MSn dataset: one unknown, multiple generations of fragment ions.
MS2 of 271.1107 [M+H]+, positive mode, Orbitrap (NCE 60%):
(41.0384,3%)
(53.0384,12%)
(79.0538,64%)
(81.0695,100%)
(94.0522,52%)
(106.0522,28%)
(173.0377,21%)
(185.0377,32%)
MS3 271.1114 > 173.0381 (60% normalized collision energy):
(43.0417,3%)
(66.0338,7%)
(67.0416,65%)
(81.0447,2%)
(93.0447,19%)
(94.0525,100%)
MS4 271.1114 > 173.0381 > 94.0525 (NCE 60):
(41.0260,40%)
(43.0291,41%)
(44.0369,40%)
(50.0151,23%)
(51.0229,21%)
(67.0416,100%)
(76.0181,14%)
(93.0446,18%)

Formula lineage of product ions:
C12H19N2O3S+ -(C6H10O)-> C6H9N2O2S+ -(CH3O2S)-> C5H6N2+
FORMULA: C12H18N2O3S
SMILES: CS(=O)(=O)c1ccc(NCC2(O)CCCC2)nc1
